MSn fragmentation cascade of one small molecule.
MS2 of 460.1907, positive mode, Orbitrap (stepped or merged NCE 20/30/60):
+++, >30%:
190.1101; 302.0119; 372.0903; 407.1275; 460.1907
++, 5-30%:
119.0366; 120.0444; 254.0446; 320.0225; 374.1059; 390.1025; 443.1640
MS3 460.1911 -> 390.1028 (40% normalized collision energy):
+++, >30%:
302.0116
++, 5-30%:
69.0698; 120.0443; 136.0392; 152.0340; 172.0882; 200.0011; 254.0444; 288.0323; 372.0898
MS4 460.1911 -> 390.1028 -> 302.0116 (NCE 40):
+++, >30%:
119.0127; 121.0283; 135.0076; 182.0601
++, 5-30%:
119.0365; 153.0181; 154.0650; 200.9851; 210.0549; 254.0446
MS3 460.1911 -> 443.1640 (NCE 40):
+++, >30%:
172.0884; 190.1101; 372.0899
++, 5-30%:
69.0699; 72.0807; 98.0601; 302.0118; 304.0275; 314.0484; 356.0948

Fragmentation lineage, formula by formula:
C23H30N3O5S+ -(CH12NO2)-> C22H18N2O3S+
C23H30N3O5S+ -(H3N)-> C23H27N2O5S+
Question: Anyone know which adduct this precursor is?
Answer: [M+H]+
Question: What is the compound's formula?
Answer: C23H29N3O5S
Question: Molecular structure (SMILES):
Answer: CC(C)CCOc1ccc(S(=O)(=O)Nc2ccc(C(=O)N3CCCC3)cc2)cc1C(N)=O
